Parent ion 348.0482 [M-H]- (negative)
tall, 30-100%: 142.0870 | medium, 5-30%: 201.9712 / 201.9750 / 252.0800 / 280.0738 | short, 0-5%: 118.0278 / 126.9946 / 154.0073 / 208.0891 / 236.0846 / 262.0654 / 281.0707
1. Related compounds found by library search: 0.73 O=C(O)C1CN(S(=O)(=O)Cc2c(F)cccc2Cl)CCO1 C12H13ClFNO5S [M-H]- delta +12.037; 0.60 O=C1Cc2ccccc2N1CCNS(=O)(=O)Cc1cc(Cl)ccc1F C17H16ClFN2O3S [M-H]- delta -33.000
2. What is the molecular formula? C14H17ClFNO4S
3. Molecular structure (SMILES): C(=O)(O)CC1CCCN(S(=O)(=O)Cc2c(F)cccc2Cl)C1
4. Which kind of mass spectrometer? Bruker timsTOF Pro 2
5. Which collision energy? 40 eV
6. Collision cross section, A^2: 171.1
